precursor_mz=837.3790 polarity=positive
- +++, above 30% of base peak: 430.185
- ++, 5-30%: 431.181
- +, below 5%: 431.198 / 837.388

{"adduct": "[2M+Na]+", "formula": "C22H25N5O3", "instrument": "Bruker timsTOF Pro 2", "collision_energy": "20 eV", "ccs": "281.9"}
